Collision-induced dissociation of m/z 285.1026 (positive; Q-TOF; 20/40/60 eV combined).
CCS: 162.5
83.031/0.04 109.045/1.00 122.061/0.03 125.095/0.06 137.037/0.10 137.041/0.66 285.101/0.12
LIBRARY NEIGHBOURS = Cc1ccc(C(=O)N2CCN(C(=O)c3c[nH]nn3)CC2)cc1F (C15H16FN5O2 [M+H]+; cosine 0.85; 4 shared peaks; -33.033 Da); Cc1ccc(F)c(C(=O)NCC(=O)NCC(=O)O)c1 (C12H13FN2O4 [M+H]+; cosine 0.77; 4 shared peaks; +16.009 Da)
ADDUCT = [M+H-CH3OH]+
FORMULA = C17H17FN2O3
FRAGMENTS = 109.045 C7H6F+
DIAGNOSTIC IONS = 109.045 = fluorobenzyl
GROUPS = ester, amide, methoxy, benzene ring, pyridine, aryl fluoride
SMILES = n1c(C)cccc1N(CC(=O)OC)C(=O)c1cc(C)cc(F)c1
